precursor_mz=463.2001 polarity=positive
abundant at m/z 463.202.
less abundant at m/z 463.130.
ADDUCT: [M+H]+
FORMULA: C25H26F4N2O2
INSTRUMENT: Orbitrap ID-X
COLLISION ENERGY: NCE 20
